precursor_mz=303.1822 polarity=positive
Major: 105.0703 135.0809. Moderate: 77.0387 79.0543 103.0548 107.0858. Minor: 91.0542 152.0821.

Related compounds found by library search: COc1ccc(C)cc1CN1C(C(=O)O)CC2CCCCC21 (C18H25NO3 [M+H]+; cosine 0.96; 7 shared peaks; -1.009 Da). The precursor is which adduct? [M+H]+. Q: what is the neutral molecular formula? C16H22N4O2. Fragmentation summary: 135.0809 C9H11O+, 107.0858 C8H11+, 105.0703 C8H9+, 103.0548 C8H7+, 79.0543 C6H7+. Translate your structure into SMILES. COc1ccc(C)cc1CNCC1CCOC1c1ncn[nH]1. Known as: rac-[(2-methoxy-5-methylphenyl)methyl]({[(2R,3R)-2-(1H-1,2,4-triazol-5-yl)oxolan-3-yl]methyl})amine. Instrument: Bruker timsTOF Pro 2. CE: 40 eV. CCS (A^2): 171.2.
